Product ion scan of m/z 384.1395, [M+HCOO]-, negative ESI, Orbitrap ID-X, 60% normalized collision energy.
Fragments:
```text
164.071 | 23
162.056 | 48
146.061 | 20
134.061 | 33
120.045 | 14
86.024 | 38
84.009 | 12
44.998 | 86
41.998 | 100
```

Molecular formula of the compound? C15H21N3O6. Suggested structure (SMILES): c1c(C(=O)NCCO)cc(C(=O)NCCO)cc1C(=O)NCCO. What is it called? LM 22A4.
